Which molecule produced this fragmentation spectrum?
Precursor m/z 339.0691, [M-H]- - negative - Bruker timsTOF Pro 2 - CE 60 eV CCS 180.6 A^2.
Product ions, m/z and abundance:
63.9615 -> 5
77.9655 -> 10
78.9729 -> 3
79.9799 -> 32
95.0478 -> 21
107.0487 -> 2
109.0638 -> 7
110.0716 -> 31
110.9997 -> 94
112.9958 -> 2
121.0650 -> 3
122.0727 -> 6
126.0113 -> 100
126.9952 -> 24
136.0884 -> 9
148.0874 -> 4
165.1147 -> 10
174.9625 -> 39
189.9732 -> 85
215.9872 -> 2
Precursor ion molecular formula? C14H16ClN4O2S-
For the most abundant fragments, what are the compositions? 189.9732 C6H5ClNO2S-, 174.9625 C6H4ClO2S-, 110.9997 C6H4Cl-, 110.0716 C5H8N3-, 79.9799 H2NO2S-
Candidate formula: C14H17ClN4O2S
Degrees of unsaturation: 8
Structure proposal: CCc1nc2n(n1)CC(NS(=O)(=O)c1ccc(Cl)cc1)CC2
